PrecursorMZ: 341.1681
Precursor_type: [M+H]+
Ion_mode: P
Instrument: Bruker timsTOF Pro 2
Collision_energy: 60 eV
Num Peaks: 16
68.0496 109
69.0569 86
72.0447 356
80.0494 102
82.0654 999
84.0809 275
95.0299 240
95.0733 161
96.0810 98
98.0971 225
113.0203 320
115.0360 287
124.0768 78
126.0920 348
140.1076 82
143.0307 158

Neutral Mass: 340.1598
Candidate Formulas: C14H23F3N2O4 (-0.5 ppm), C17H22F2N2O3 (+2.9 ppm), C14H29ClN2O3S (+6.1 ppm), C14H26F2N2O3S (-7.0 ppm), C12H20F4N6O (-7.8 ppm); 45 CHNOPSFCl formulas within 10 ppm
Formula: C17H22F2N2O3
Precursor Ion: C17H23F2N2O3+
Fragments: 126.0920 C7H12NO+, 82.0654 C5H8N+, 72.0447 C3H6NO+
Diagnostic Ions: 84.0809 = tetrahydropyridinium (piperidine type)
Rdbe: 7
Name: 2-{1-[2-(2,4-difluorophenoxy)acetyl]piperidin-4-yl}-N,N-dimethylacetamide
Smiles: CN(C)C(=O)CC1CCN(C(=O)COc2ccc(F)cc2F)CC1
